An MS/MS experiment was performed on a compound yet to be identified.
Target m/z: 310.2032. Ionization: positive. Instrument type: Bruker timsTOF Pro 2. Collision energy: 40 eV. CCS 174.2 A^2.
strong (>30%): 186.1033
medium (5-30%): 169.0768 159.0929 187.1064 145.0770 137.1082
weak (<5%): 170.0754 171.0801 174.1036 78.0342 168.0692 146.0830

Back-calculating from [M+H]+, 310.2032 - 1.0073 yields a neutral mass of 309.1959 Da.
Candidates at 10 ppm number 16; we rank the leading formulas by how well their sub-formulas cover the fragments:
C18H23N5 +1.9 ppm, 90%
C10H27N7O2S +4.0 ppm, 67%
C15H27N5S -9.0 ppm, 22%
C15H24FN5O -1.8 ppm, 21%
C13H29FN3O2P -7.2 ppm, 10%
Best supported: C18H23N5, mass error +1.9 ppm, RDBE 10.
Main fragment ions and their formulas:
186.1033 C11H12N3+, loss of C7H12N2
174.1036 C10H12N3+, loss of C8H12N2
171.0801 C10H9N3+, loss of C8H15N2
169.0768 C11H9N2+, loss of C7H15N3
159.0929 C10H11N2+, loss of C8H13N3
145.0770 C9H9N2+, loss of C9H15N3
137.1082 C8H13N2+, loss of C10H11N3
The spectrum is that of 1-{[3,5-dimethyl-1-(pyridin-2-yl)-1H-pyrazol-4-yl]methyl}-3-methylpiperidine-3-carbonitrile, C18H23N5, SMILES Cc1nn(-c2ccccn2)c(C)c1CN1CCCC(C)(C#N)C1.
